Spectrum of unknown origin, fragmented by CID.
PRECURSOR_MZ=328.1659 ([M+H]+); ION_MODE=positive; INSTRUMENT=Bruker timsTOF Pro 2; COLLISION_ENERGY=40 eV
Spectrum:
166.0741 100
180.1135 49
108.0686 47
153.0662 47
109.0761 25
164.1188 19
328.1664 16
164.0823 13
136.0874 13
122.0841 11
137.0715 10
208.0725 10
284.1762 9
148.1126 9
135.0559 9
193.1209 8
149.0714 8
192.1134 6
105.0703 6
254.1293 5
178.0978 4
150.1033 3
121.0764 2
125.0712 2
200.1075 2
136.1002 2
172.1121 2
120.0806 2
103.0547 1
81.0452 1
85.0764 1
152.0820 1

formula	C18H21N3O3
rdbe	10
smiles	CCN(C(=O)c1cnc2n1CCC2)C(Cc1ccccc1)C(=O)O
